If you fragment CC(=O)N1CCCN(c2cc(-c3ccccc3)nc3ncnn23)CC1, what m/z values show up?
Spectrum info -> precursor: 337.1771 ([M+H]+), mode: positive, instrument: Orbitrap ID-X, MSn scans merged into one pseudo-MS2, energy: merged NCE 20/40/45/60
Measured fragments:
56.0493 ... 32 [C3H6N+], 84.0806 ... 18 [C5H10N+], 126.0911 ... 23 [C7H12NO+], 171.0665 ... 14 [C9H7N4+], 238.1087 ... 47 [C13H12N5+], 252.1243 ... 12 [C14H14N5+], 295.1666 ... 15 [C16H19N6+], 337.1770 ... 100 [C18H21N6O+]
